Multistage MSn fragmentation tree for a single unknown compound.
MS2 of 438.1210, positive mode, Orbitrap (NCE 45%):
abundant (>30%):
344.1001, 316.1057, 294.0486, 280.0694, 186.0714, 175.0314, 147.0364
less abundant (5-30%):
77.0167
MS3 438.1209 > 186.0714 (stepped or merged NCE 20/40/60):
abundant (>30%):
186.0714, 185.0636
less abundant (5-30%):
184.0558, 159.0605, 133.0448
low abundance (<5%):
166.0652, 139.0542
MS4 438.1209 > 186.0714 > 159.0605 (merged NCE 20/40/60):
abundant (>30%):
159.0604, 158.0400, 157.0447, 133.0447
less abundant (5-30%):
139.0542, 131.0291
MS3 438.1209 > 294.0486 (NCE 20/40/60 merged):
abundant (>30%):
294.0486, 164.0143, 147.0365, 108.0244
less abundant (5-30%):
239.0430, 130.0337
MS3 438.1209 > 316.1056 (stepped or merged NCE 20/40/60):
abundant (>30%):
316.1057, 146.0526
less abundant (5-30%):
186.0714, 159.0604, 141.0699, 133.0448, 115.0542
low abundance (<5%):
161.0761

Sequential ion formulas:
C19H19F3N5O2S+ -(C7H10F2N4O2S)-> C12H9FN+ -(CHN)-> C11H8F+
C19H19F3N5O2S+ -(C2H6N2O2S)-> C17H13F3N3+
Question: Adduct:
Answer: [M+H]+
Question: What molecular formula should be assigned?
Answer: C19H18F3N5O2S
Question: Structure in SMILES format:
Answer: CC1OCC2(c3cc(NC(=O)c4cnc(C(F)F)cn4)ccc3F)N=C(N)SCC12
Question: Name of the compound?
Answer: Elenbecestat
